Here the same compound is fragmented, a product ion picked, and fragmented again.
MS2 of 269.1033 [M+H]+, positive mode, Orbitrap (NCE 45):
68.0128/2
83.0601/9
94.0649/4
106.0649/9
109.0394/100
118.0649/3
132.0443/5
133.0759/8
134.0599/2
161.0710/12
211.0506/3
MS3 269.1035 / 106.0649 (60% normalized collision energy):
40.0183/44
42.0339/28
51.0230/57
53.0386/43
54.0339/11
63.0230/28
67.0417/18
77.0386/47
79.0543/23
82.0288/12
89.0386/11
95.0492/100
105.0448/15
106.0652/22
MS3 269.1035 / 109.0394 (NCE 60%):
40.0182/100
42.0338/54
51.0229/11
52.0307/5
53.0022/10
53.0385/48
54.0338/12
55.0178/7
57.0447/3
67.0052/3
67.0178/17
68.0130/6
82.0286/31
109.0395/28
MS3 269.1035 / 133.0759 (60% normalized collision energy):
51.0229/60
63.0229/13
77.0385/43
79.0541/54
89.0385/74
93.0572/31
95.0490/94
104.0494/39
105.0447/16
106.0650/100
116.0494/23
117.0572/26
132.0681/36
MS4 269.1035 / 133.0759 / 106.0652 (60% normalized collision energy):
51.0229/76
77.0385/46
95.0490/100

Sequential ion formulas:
C14H13N4O2+, minus C9H8N2O gives C5H5N2O+
C14H13N4O2+, minus C6H4N2O2 gives C8H9N2+, minus CHN gives C7H8N+
formula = C14H12N4O2
smiles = Cc1[nH]ncc1C(=O)Nc1cccc(-c2cnco2)c1
